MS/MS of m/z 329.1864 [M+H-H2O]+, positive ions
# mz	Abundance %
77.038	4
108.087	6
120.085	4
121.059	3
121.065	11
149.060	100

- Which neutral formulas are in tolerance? C19H26N2O4 (+1.2 ppm), C14H29F3N2O2S (-1.4 ppm), C17H31O5P (-3.5 ppm), C16H27F5O2 (-9.9 ppm); 39 CHNOPSFCl formulas within 10 ppm
- Formula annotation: C19H26N2O4
- Fragmentation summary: 149.060 C9H9O2+, 121.065 C8H9O+, 77.038 C6H5+
- What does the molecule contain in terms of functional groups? amide, alcohol, tertiary amine, benzene ring, pyrrolidine
- Give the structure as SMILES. CCN(Cc1ccc2c(c1)OCCO2)C(=O)CN1CC(O)C2(CC2)C1
- Instrument: Bruker timsTOF Pro 2
- Collision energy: 40 eV
- Collision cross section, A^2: 180.5
